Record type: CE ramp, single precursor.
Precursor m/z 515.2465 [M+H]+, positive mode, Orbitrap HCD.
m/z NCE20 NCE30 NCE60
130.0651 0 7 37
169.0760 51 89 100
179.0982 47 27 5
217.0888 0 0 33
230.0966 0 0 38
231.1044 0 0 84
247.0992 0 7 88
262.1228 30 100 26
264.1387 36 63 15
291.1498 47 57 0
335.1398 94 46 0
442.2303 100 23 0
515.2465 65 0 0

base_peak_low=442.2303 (C28H29FN3O+); base_peak_high=169.0760 (C11H9N2+)
Formula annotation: C30H31FN4O3. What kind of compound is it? Alkaloids and derivatives / Harmala alkaloids. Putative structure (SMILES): c12[nH]c3ccccc3c1CC(C(=O)O)NC2c1ccc(OC)c(CN2CCN(c3ccccc3F)CC2)c1. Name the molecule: trans-Ned 19.
